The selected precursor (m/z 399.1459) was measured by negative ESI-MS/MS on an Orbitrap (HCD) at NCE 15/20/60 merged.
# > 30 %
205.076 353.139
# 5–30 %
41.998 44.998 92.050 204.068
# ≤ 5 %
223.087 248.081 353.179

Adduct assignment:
[M+HCOO]-
So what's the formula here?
C22H18N4O
What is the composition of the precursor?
C23H19N4O3-
Assign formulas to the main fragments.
205.076 C14H9N2-, 92.050 C6H6N-, 41.998 CNO-
Structural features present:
amide; benzene ring; pyridine
Proposed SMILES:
O=C(NCCc1ccncc1)c1cc(-c2ccccn2)nc2ccccc12
